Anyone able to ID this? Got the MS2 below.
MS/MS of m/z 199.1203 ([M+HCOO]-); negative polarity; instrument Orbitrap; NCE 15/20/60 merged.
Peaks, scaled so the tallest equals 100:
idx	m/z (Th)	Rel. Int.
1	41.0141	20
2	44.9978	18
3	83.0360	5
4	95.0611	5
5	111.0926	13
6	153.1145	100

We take [M+HCOO]-, so the intact neutral weighs 199.1203 - 44.9982 = 154.1221 Da.
C7H14N4 is the only composition matching at 5 ppm (delta +1.6 ppm, RDBE 3).
My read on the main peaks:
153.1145 C7H13N4-, loss of formic acid from the adduct (CH2O2)
111.0926 C6H11N2-, loss of C2H4N2O2
95.0611 C5H7N2-, loss of C3H8N2O2
83.0360 C2H3N4-, loss of C6H12O2
41.0141 CHN2-, loss of C7H14N2O2
Candidate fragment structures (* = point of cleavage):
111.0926 *C(N)=NC(C)(C)CC
83.0360 *N=C(N)NC#N
Molecule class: Guanidines
What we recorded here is Guancydine, with formula C7H14N4 and SMILES CCC(C)(C)N=C(N)NC#N.
